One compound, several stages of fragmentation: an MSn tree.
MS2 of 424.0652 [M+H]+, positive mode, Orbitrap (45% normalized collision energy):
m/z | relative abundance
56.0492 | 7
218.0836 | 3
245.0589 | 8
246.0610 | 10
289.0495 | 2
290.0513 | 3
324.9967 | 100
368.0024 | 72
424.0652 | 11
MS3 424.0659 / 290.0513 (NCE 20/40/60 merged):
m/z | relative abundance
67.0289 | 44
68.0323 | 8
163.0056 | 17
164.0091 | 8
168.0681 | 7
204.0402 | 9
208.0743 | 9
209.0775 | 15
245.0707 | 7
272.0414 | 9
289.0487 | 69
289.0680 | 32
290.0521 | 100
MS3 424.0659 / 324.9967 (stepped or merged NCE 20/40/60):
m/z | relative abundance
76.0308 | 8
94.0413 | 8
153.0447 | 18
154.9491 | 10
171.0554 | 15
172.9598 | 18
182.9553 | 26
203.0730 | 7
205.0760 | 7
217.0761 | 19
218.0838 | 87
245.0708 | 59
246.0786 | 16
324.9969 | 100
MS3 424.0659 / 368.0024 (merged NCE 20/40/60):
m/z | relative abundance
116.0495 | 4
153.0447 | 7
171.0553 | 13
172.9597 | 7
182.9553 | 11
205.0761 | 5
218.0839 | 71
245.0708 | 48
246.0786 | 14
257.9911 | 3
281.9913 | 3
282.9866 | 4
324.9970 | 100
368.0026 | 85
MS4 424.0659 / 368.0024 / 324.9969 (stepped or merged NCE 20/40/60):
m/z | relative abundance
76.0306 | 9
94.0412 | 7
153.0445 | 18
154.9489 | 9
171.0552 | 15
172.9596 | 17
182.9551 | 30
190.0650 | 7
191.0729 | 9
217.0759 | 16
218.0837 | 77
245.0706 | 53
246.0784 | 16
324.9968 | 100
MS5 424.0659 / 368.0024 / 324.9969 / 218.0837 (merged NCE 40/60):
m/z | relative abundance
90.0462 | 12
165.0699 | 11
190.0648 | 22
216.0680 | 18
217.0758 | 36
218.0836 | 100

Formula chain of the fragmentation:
C21H19BrN3O2+, minus C4H8 gives C17H11BrN3O2+, minus CHNO gives C16H10BrN2O+
Q: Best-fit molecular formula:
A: C21H18BrN3O2
Q: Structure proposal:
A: CCCCn1c(=O)nc2n(-c3cccc(Br)c3)c3ccccc3cc-2c1=O
